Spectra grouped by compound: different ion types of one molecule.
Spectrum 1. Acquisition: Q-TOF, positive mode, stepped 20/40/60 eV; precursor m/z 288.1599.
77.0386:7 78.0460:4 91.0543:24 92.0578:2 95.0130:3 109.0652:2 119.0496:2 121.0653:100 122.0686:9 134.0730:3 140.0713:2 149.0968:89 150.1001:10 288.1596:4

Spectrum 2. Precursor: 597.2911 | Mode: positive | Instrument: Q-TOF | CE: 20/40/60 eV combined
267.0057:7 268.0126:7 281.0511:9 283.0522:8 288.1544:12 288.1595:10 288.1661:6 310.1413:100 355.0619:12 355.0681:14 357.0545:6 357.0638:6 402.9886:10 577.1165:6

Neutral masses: 287.1526 from 288.1599 as [M+H]+; 287.1509 from 597.2911 as [2M+Na]+.
{"formula": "C17H21NO3", "fragments": "from the [2M+Na]+ precursor, 310.1413 C17H21NNaO3+", "smiles": "CCN(C(=O)c1ccoc1)C(C)Cc1ccc(OC)cc1", "name": "N-ethyl-N-[1-(4-methoxyphenyl)propan-2-yl]furan-3-carboxamide"}
